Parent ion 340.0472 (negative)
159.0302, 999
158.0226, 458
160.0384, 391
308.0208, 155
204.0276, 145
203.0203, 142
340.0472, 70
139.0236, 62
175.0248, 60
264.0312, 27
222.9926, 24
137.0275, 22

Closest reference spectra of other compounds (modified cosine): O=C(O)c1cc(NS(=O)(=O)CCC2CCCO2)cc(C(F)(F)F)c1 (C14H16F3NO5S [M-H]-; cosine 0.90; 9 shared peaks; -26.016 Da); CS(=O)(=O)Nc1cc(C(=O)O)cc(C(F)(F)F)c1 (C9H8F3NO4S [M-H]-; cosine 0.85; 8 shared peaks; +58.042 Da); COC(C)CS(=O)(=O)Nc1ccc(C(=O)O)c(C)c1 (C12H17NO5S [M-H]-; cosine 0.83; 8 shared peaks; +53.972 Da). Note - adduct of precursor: [M-H]-. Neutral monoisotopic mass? 341.0545. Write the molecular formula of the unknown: C12H14F3NO5S. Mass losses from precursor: CH4O (methanol) to 308.0208. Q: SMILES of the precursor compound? COC(C)CS(=O)(=O)Nc1cc(C(=O)O)cc(C(F)(F)F)c1. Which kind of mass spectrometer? Bruker timsTOF Pro 2. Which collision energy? 40 eV. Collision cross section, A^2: 168.4.
